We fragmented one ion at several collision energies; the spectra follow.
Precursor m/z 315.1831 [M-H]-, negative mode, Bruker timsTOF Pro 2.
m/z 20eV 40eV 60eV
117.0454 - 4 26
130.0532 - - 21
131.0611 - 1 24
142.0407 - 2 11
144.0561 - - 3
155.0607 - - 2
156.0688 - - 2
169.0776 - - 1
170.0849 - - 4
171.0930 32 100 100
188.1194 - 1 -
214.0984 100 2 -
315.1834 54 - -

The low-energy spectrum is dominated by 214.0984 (C12H12N3O-), the high-energy spectrum by 171.0930 (C11H11N2-).
Deduce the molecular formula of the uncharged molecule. C17H24N4O2. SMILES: CC(C)C(NC(=O)N1CCCC(O)C1)c1nc2ccccc2[nH]1. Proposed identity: N-[1-(1H-1,3-benzodiazol-2-yl)-2-methylpropyl]-3-hydroxypiperidine-1-carboxamide.
